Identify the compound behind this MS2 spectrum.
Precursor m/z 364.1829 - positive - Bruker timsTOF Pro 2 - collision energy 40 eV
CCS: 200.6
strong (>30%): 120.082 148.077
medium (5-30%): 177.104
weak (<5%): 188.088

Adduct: [M+H]+
What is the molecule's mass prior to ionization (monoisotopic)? 363.1747
Identify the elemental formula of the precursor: C22H23FN3O+
Key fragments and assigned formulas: 177.104 C10H13N2O+, 148.077 C9H10NO+
Any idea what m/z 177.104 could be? C10H13N2O+
To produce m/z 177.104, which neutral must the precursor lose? C12H10FN
From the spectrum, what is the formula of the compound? C22H22FN3O
Rings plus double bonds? 13
Functional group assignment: amide, tertiary amine, benzene ring, indole, aryl fluoride
Proposed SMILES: CNC(=O)c1ccc(CN2CC=C(c3c[nH]c4cc(F)ccc34)CC2)cc1
